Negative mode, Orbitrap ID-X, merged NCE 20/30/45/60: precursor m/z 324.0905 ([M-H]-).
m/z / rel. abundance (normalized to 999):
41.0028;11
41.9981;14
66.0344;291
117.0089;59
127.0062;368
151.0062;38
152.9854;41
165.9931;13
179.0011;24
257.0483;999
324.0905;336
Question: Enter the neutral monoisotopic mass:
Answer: 325.0982
Question: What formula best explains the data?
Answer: C18H16ClN3O
Question: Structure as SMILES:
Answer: O=C(Nc1ccc(Cl)nc1)C(Cc1ccccc1)n1cccc1
